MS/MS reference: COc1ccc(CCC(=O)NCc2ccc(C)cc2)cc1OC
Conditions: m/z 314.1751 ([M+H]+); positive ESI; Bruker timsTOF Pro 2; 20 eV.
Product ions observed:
S (>30%): [105.0703 [C8H9+]]
M (5-30%): [151.0761 [C9H11O2+], 193.0866 [C11H13O3+]]
W (<5%): [122.0972 [C8H12N+], 205.0867 [C12H13O3+], 222.1124 [C12H16NO3+], 314.1749 [C19H24NO3+]]
Collision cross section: 180.1
